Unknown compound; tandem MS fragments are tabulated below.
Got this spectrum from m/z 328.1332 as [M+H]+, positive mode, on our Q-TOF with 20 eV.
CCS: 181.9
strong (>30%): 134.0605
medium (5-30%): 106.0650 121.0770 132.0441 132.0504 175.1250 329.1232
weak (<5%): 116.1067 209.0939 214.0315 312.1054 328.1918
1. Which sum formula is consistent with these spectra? C14H21N3O4S
2. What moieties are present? amide; sulfonamide; benzene ring; morpholine
3. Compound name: 4-({[(2,6-dimethylmorpholin-4-yl)sulfonyl]amino}methyl)benzamide
4. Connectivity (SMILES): CC1CN(S(=O)(=O)NCc2ccc(C(N)=O)cc2)CC(C)O1
